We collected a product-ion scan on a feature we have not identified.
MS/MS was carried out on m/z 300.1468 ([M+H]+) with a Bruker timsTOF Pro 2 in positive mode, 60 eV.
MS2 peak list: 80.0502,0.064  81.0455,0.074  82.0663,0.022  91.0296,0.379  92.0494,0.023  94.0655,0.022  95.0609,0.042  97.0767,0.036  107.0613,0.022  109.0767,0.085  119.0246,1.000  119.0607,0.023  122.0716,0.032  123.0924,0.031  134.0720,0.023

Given [M+H]+, one obtains M = 300.1468 - 1.0073 = 299.1395 Da.
formula_candidates=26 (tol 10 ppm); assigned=C15H17N5O2; error=+4.3 ppm; rdbe=10
MS2 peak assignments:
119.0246 C6H3N2O+, loss of C9H15N3O
109.0767 C6H9N2+, loss of C9H9N3O2
97.0767 C5H9N2+, loss of C10H9N3O2
95.0609 C5H7N2+, loss of C10H11N3O2
91.0296 C5H3N2+, loss of C10H15N3O2
81.0455 C4H5N2+, loss of C11H13N3O2
80.0502 C5H6N+, loss of C10H12N4O2
Observed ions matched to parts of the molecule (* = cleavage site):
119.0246 *C(=O)c1c[nH]c(C#N)c1
109.0767 *C(*)c1cnn(CC)c1
97.0767 *c1cnn(CC)c1
95.0609 *c1cnn(CC)c1
Spectrum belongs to 5-cyano-N-[(2R,3S)-2-(1-ethyl-1H-pyrazol-4-yl)oxolan-3-yl]-1H-pyrrole-3-carboxamide (C15H17N5O2); structure given as CCn1cc(C2OCCC2NC(=O)c2c[nH]c(C#N)c2)cn1.
The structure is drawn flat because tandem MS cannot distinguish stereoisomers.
